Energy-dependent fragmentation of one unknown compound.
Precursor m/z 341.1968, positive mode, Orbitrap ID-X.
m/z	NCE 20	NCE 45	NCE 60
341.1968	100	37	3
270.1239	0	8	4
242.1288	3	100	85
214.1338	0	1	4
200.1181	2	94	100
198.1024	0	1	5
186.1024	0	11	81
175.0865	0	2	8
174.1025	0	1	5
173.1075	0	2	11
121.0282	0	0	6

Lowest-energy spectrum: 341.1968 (C19H25N4O2+) on top. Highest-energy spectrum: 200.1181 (C12H14N3+) on top.
1. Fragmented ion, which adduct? [M+H]+
2. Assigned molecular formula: C19H24N4O2
3. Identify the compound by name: 2,4-dimethyl-7-[2-(pyrrolidine-1-carbonyl)morpholin-4-yl]-1,8-naphthyridine
4. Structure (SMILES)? Cc1cc(C)c2ccc(N3CCOC(C(=O)N4CCCC4)C3)nc2n1
